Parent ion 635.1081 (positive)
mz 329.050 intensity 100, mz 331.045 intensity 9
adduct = [2M+Na]+
neutral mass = 306.0594
formula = C15H15ClN2OS
instrument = Bruker timsTOF Pro 2
collision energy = 40 eV
ccs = 235.6
